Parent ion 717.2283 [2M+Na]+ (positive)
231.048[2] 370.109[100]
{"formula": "C18H21NO4S", "precursor_ion": "C36H42N2NaO8S2+", "fragments": "370.109 C18H21NNaO4S+", "rdbe": "9", "instrument": "Bruker timsTOF Pro 2", "collision_energy": "60 eV", "ccs": "266.1"}
